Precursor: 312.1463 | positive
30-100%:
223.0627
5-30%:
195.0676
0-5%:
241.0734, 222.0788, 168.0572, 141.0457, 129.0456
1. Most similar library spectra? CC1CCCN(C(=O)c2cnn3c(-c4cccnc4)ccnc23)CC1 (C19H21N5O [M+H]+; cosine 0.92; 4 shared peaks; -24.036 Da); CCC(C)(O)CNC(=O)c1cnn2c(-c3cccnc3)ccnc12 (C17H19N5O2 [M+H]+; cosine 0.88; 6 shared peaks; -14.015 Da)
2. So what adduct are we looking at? [M+H]+
3. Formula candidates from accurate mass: C16H17N5O2 (+2.6 ppm), C15H22ClN3O2 (-3.3 ppm), C11H17F4N5O (+6.8 ppm); 28 CHNOPSFCl formulas within 10 ppm
4. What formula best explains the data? C16H17N5O2
5. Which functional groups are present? amide, alcohol, pyridine, pyrazole, pyrimidine
6. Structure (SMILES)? n1cccc(-c2ccnc3c(C(=O)NC(C)CCO)cnn23)c1
7. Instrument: Bruker timsTOF Pro 2
8. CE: 40 eV
9. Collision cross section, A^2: 174.6
